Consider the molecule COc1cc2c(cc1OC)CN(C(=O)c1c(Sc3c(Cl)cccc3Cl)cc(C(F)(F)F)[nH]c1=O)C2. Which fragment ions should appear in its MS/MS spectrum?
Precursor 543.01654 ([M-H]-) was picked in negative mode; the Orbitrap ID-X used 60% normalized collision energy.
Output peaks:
176.93362	100	C6H3Cl2S-
219.96806	53	C7HF3NO2S-
147.03270	6
162.05585	5	C9H8NO2-
193.98885	4	C6H3F3NOS-
301.96469	4
329.95956	4
